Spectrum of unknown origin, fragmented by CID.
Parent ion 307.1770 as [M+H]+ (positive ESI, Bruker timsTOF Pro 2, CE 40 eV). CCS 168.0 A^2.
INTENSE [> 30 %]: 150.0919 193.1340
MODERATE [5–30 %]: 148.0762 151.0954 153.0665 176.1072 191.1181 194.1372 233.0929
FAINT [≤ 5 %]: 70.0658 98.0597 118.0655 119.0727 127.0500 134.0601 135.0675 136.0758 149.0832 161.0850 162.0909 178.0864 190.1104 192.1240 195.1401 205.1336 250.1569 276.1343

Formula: C15H22N4O3
Smiles: CNC(=O)NCC(=O)N1CCN(c2cccc(OC)c2)CC1
Name: 1-{2-[4-(3-methoxyphenyl)piperazin-1-yl]-2-oxoethyl}-3-methylurea
